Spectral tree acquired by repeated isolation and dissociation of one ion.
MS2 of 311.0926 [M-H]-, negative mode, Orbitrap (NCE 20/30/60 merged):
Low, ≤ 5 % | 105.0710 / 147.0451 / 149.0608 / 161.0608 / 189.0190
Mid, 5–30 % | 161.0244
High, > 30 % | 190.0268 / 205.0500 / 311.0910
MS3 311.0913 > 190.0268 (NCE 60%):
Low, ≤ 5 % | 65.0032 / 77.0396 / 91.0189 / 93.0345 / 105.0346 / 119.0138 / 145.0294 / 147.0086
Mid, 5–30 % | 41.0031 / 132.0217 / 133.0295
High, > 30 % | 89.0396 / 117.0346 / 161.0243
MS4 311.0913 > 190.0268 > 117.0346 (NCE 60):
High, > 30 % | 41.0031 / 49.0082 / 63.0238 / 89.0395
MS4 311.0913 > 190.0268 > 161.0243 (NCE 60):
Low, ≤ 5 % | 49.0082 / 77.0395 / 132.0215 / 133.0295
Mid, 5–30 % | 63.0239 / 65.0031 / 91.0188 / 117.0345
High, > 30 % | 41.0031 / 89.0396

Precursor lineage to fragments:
C18H15O5- -(C8H9O)-> C10H6O4- -(C2HO3)-> C8H5O-
C18H15O5- -(C8H9O)-> C10H6O4- -(CHO)-> C9H5O3-
Question: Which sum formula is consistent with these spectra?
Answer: C18H16O5
Question: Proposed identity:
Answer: Puerol B
Question: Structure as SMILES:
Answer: O1C(=O)C=C(c2ccc(OC)cc2O)C1Cc1ccc(O)cc1
